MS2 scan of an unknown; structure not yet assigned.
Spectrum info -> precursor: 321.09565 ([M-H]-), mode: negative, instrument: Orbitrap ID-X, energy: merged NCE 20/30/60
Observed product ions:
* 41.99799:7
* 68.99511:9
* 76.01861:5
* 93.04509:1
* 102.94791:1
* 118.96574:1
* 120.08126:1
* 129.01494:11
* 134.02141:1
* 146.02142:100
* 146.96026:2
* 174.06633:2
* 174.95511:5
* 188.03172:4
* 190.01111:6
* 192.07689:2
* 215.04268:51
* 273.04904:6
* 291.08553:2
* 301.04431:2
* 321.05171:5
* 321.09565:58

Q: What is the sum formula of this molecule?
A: C15H13F3N4O
Q: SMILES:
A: O=C(NC1CN(c2ccccn2)C1)c1ccc(C(F)(F)F)nc1
Q: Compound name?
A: N-[1-(pyridin-2-yl)azetidin-3-yl]-6-(trifluoromethyl)pyridine-3-carboxamide
